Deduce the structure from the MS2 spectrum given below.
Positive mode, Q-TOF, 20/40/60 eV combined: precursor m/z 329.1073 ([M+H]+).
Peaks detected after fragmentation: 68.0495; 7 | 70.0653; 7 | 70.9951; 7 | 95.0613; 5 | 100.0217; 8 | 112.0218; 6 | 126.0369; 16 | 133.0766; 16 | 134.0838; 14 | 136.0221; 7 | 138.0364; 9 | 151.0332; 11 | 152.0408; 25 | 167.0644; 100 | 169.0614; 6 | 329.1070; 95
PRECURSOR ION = C16H17N4O2S+
FRAGMENTS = 167.0644 C8H11N2S+; 152.0408 C7H8N2S+; 151.0332 C7H7N2S+; 138.0364 C7H8NS+; 133.0766 C8H9N2+
FORMULA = C16H16N4O2S
RDBE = 11
SMILES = CN(c1nc(Cn2c(-c3ccccc3)noc2=O)cs1)C1CC1
